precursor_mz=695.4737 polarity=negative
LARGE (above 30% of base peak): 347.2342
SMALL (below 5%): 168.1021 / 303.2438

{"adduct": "[2M-H]-", "formula": "C20H32N2O3", "smiles": "O=C(O)CCC1CCCCN1CC(=O)NC1C2CC3CC(C2)CC1C3", "instrument": "Bruker timsTOF Pro 2", "collision_energy": "60 eV", "ccs": "267.1"}
